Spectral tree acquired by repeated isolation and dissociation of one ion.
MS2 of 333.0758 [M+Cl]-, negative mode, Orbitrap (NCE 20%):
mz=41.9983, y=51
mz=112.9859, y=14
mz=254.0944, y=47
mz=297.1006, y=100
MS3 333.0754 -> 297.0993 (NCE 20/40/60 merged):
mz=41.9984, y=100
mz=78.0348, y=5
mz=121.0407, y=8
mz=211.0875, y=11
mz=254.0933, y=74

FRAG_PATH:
C15H14ClN4O3- -(ClH)-> C15H13N4O3-
formula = C15H14N4O3
smiles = NC(=O)c1cccc(C(=O)NC(C(N)=O)c2ccccc2)n1
name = N2-[carbamoyl(phenyl)methyl]pyridine-2,6-dicarboxamide
